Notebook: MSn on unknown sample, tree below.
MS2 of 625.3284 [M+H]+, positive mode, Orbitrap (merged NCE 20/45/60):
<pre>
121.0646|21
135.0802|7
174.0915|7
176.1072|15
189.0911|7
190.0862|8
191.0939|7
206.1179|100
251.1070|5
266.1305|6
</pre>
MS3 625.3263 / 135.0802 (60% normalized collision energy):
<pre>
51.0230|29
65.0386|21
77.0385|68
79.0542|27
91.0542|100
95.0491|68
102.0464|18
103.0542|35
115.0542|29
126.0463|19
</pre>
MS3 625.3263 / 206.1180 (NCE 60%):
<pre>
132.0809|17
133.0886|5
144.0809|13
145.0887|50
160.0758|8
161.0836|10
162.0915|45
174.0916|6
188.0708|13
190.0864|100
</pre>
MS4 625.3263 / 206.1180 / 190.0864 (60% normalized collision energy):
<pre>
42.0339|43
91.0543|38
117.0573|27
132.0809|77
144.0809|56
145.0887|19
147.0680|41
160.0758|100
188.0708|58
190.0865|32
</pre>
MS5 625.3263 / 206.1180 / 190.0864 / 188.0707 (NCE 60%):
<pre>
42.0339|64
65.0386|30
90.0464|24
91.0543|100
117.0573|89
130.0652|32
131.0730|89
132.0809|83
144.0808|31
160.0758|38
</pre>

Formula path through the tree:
C38H45N2O6+, minus C29H34N2O5 gives C9H11O+
C38H45N2O6+, minus C26H29NO4 gives C12H16NO2+, minus CH4 gives C11H12NO2+, minus H2 gives C11H10NO2+
Which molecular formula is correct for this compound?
C38H44N2O6
Class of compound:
Isoquinolines and derivatives / Benzylisoquinolines
Proposed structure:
COc1ccc(CC2c3cc(Oc4cc(CC5c6cc(OC)c(OC)cc6CCN5C)ccc4O)c(OC)cc3CCN2C)cc1
Identify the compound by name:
Neferine
